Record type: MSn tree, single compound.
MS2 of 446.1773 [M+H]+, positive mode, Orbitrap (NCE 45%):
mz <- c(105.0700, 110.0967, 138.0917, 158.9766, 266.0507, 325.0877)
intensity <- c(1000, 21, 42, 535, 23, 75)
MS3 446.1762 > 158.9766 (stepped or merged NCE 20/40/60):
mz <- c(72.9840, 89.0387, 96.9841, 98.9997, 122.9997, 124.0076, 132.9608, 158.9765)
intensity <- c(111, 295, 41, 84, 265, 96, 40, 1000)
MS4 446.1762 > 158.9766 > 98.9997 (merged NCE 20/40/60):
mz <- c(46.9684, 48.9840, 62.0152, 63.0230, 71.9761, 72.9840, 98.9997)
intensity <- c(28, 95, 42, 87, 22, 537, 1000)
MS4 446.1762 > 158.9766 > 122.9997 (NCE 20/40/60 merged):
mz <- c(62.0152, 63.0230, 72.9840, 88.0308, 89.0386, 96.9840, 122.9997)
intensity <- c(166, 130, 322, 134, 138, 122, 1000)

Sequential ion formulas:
C24H30Cl2N3O+ -(C17H25N3O)-> C7H5Cl2+ -(C2HCl)-> C5H4Cl+
C24H30Cl2N3O+ -(C17H25N3O)-> C7H5Cl2+ -(ClH)-> C7H4Cl+
{"formula": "C24H29Cl2N3O", "smiles": "Cc1ccc(CNC(=O)N2CCCC3(CCN(Cc4ccc(Cl)c(Cl)c4)C3)C2)cc1"}
